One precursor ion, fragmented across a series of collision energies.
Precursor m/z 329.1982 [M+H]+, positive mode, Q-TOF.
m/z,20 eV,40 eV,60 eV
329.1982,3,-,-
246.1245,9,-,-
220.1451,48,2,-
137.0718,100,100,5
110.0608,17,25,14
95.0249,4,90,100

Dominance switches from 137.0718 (C7H9N2O+) to 95.0249 (C4H3N2O+) across the collision energy range.
Propose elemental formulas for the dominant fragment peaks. 220.1451 C12H18N3O+; 137.0718 C7H9N2O+; 110.0608 C6H8NO+; 95.0249 C4H3N2O+
What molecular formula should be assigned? C18H24N4O2
Structure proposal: Cc1cnccc1OC1CCN(C(=O)c2cnn(C(C)C)c2)CC1
